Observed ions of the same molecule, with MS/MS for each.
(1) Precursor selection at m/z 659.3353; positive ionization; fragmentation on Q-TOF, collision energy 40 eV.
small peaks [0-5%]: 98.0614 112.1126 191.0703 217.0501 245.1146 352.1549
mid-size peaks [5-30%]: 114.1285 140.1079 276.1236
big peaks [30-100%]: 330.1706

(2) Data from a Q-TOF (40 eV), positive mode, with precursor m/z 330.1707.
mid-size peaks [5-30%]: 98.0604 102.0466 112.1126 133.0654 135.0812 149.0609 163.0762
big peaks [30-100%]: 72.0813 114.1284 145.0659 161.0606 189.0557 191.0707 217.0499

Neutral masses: 329.1640 from 659.3353 as [2M+H]+, 329.1634 from 330.1707 as [M+H]+.
{"formula": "C19H23NO4", "fragments": "from the [M+H]+ precursor, 217.0499 C12H9O4+; 191.0707 C11H11O3+; 189.0557 C11H9O3+; 161.0606 C10H9O2+; 114.1284 C7H16N+", "smiles": "C(CC)N(CC1CC1)C(=O)Cc1cc(=O)oc2cc(OC)ccc12"}
